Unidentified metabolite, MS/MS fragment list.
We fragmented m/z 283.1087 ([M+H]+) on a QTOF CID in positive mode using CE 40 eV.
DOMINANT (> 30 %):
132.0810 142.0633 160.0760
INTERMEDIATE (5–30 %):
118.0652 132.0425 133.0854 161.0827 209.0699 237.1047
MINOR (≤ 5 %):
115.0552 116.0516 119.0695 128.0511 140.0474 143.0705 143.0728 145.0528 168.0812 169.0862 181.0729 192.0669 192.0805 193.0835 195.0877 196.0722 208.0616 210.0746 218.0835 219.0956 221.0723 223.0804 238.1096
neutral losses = CH2O2 (formic acid (or H2O + CO)) to 237.1047
formula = C16H14N2O3
smiles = CC1Cc2ccccc2N1C(=O)c1ccc(C(=O)O)nc1
name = 5-(2-methyl-2,3-dihydro-1H-indole-1-carbonyl)pyridine-2-carboxylic acid
